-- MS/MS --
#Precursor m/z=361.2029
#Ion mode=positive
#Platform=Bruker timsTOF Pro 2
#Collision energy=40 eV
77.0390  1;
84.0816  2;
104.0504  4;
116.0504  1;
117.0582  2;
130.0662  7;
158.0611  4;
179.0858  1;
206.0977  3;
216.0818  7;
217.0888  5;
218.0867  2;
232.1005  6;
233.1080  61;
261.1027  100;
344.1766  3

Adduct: [M+H]+
Precursor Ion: C22H25N4O+
Fragments: 261.1027 C17H13N2O+, 233.1080 C16H13N2+, 232.1005 C16H12N2+, 217.0888 C16H11N+, 216.0818 C16H10N+
Formula: C22H24N4O
Rdbe: 13
Smiles: Cc1ccccc1-c1nn(-c2ccccc2)cc1C(=O)NCC1CCCN1
